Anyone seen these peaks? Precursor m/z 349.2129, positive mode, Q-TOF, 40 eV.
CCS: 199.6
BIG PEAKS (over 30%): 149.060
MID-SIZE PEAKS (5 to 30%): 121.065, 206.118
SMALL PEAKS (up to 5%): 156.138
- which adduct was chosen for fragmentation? [M+H]+
- Exact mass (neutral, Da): 348.2049
- Candidate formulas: C12H25F5N6 (-1.3 ppm), C19H28N2O4 (+2.1 ppm), C20H29FN2S (+6.0 ppm), C17H27F3N2O2 (+9.1 ppm); 31 CHNOPSFCl formulas within 10 ppm
- What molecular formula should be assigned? C19H28N2O4
- formula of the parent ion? C19H29N2O4+
- Please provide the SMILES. COC(=O)c1ccc(CNC(C)(C)C(=O)NC2CCC(O)CC2)cc1
